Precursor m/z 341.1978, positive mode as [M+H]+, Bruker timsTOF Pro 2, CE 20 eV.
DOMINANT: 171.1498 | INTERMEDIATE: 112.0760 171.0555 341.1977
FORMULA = C19H24N4O2
SMILES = CCCNC(=O)C1CCN(C(=O)c2ccccc2-c2ncc[nH]2)CC1
